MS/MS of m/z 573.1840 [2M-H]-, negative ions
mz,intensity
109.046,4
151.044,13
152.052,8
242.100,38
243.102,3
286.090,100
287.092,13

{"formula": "C16H14FNO3", "groups": "carboxylic acid, amide, benzene ring, aryl fluoride", "smiles": "Cc1ccc(C(=O)NCc2cccc(C(=O)O)c2)cc1F", "instrument": "Bruker timsTOF Pro 2", "collision_energy": "stepped 20/40/60 eV", "ccs": "235.9"}
